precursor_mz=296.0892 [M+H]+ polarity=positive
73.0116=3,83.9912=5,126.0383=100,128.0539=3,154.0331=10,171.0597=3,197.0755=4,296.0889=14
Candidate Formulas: C13H17N3OS2 (+2.1 ppm), C12H13N3O6 (+5.0 ppm), C8H17F4N3S2 (+6.5 ppm), C13H11F6N (+8.0 ppm); 45 CHNOPSFCl formulas within 10 ppm
Formula: C13H17N3OS2
Groups: amide; thiazole
Smiles: Cc1csc(C(C)NC(=O)c2cnc(C(C)C)s2)n1
Instrument: Bruker timsTOF Pro 2
Collision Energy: 20/40/60 eV combined
Ccs: 172.0
